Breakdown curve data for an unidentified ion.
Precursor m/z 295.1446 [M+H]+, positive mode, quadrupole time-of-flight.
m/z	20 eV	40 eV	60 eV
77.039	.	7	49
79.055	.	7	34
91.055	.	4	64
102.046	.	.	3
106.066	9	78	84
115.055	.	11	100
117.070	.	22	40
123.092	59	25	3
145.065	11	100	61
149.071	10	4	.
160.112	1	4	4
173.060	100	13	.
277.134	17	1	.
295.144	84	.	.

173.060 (C11H9O2+) dominates at low energy and 115.055 (C9H7+) at high energy.
1. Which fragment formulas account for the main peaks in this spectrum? 277.134 C18H17N2O+; 173.060 C11H9O2+; 145.065 C10H9O+; 123.092 C7H11N2+; 117.070 C9H9+; 115.055 C9H7+; 106.066 C7H8N+; 91.055 C7H7+
2. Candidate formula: C18H18N2O2
3. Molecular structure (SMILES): c1cc2c(CC(=O)NCc3cc(C)ccn3)coc2cc1C
4. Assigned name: 2-(6-methyl-1-benzofuran-3-yl)-N-[(4-methylpyridin-2-yl)methyl]acetamide
